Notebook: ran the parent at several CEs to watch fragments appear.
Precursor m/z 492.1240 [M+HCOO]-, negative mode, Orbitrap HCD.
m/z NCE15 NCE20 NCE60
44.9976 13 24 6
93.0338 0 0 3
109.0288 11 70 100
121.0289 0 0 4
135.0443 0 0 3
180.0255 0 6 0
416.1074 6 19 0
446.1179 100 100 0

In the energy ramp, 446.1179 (C24H20N3O4S-) starts as the base peak and 109.0288 (C6H5O2-) ends as it.
Q: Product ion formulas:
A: 446.1179 C24H20N3O4S-, 416.1074 C23H18N3O3S-, 109.0288 C6H5O2-
Q: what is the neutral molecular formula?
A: C24H21N3O4S
Q: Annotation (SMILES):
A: C1Oc2ccccc2OC1C(=O)NCc1ccc2c(c1)Sc1ncccc1C(=O)N2CC
